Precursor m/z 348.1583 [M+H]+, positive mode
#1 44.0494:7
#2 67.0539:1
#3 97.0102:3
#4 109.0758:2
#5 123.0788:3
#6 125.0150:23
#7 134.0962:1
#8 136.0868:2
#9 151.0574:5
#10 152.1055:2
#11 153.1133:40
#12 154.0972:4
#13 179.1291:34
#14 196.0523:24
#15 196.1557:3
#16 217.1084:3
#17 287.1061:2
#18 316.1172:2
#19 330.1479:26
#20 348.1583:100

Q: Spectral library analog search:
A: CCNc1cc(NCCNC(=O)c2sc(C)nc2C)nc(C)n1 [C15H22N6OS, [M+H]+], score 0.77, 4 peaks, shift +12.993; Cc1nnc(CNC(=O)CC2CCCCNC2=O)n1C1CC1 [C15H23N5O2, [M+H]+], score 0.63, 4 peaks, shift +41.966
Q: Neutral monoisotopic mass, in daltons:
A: 347.1513
Q: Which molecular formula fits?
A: C17H22ClN5O
Q: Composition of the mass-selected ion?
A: C17H23ClN5O+
Q: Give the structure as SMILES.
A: Cc1cc(N(C)C)nc(NCCNC(=O)Cc2ccc(Cl)cc2)n1
Q: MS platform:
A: Orbitrap ID-X
Q: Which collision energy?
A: merged NCE 20/45/60
